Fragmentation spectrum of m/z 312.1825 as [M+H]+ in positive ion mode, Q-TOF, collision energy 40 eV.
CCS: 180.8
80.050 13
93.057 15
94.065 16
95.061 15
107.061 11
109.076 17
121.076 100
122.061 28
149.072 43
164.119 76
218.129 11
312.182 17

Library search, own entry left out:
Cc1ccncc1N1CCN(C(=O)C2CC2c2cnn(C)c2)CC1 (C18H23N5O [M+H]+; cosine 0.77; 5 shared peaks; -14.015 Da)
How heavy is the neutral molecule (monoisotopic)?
311.1746
Which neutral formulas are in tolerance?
C14H30FNOS2 (-0.2 ppm), C17H21N5O (+2.0 ppm), C11H23F2N5O3 (-5.4 ppm), C12H21F4N5 (+6.2 ppm), C13H27ClFN3O2 (-7.6 ppm); 21 CHNOPSFCl formulas within 10 ppm
Which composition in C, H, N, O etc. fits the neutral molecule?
C17H21N5O
Translate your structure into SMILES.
Cn1cc(C2CC2C(=O)N2CCN(c3ccncc3)CC2)cn1
